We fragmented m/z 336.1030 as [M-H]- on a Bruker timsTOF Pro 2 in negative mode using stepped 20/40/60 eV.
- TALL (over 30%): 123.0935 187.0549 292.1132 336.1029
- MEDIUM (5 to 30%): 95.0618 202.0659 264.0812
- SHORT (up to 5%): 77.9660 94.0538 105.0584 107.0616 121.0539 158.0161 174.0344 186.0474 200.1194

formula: C15H19N3O4S
precursor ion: C15H18N3O4S-
rdbe: 8
smiles: CCn1nc(C)c(S(=O)(=O)Nc2cccc(C(=O)O)c2C)c1C
name: 3-(1-ethyl-3,5-dimethyl-1H-pyrazole-4-sulfonamido)-2-methylbenzoic acid
